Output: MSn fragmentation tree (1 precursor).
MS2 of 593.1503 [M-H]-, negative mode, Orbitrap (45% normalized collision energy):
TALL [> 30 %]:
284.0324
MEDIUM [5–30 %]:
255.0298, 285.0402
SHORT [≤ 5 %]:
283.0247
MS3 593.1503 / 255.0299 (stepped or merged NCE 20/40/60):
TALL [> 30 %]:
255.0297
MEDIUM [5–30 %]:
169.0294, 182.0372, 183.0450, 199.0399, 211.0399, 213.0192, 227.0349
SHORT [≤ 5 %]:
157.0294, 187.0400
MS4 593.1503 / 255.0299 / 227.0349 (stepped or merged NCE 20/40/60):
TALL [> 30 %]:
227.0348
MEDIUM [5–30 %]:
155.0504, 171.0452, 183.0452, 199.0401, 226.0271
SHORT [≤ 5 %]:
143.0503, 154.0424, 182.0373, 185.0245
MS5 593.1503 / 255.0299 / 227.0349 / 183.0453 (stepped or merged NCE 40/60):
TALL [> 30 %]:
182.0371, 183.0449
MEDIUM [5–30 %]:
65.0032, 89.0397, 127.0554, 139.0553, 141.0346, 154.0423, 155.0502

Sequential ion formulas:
C27H29O15-, minus C13H22O10 gives C14H7O5-, minus CO gives C13H7O4-, minus CO2 gives C12H7O2-
Formula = C27H30O15
Class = Flavonoids
Smiles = CC1OC(Oc2c(-c3ccc(O)cc3)oc3cc(O)cc(O)c3c2=O)C(OC2OC(CO)C(O)C(O)C2O)C(O)C1O
Name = Kaempferol-3-O-glucosyl(1-2)rhamnoside
Reported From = Ginkgo biloba
